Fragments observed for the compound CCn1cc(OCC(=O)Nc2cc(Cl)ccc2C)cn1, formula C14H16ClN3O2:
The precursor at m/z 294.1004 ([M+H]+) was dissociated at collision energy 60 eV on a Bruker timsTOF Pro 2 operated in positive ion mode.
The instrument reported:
mass | 77.039 | 91.055 | 106.066 | 118.066 | 125.016 | 133.053 | 140.027 | 154.042
Abundance | 16 | 17 | 25 | 26 | 20 | 15 | 100 | 15
ion | C6H5+ | C7H7+ | C7H8N+ | C8H8N+ | C7H6Cl+ | - | C7H7ClN+ | C8H9ClN+
